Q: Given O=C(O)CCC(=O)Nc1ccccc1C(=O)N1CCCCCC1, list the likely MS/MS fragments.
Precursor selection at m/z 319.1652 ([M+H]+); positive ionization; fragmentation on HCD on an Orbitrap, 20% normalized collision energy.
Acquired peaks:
dominant (above 30% of base peak): m/z 100.1117 [C6H14N+], 220.0607 [C11H10NO4+]
intermediate (5-30%): m/z 202.0500 [C11H8NO3+]
minor (below 5%): m/z 219.1496 [C13H19N2O+]
